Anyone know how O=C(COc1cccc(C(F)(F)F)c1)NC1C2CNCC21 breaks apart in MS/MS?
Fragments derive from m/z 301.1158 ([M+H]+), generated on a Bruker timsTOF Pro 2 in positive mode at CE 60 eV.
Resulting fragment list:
dominant [> 30 %] | 145.027
intermediate [5–30 %] | 127.037,95.030
minor [≤ 5 %] | 125.020,173.033
